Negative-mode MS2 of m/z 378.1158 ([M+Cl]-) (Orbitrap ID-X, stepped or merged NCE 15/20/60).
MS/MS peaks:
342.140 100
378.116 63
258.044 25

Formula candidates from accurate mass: C9H23ClFN9S (-1.7 ppm), C14H19F2N5O3 (+2.3 ppm), C12H16F3N9 (-4.9 ppm), C15H28Cl2FNO2 (-5.0 ppm); 24 CHNOPSFCl formulas within 5 ppm
Molecular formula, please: C14H19F2N5O3
Neutral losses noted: ClH (hydrogen chloride) to 342.140
Write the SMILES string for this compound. O=C(Cn1cc(NC(=O)N2CCC(F)(F)C2)cn1)N1CCOCC1
